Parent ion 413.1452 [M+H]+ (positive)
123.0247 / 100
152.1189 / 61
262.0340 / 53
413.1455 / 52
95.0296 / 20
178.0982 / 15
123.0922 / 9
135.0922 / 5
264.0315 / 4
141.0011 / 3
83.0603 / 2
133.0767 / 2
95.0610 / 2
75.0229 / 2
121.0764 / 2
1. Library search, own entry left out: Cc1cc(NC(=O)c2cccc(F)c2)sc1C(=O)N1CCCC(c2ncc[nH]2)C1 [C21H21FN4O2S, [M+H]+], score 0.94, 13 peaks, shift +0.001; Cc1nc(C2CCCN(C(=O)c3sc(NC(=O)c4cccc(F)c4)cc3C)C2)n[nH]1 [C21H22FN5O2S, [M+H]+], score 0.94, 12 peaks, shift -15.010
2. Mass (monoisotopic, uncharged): 412.1369
3. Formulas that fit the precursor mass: C21H18F6N2 (+1.2 ppm), C21H21FN4O2S (+2.4 ppm), C16H21F5N4OS (+5.6 ppm), C14H28ClF3N2O4S (-7.6 ppm); 190 CHNOPSFCl formulas within 10 ppm
4. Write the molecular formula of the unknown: C21H21FN4O2S
5. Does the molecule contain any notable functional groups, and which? amide; benzene ring; pyrrolidine; thiophene; imidazole; aryl fluoride
6. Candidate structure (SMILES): Cc1cc(NC(=O)c2cccc(F)c2)sc1C(=O)N1CCC(c2nccn2C)C1
7. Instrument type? Bruker timsTOF Pro 2
8. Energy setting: 20/40/60 eV combined
9. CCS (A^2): 204.7
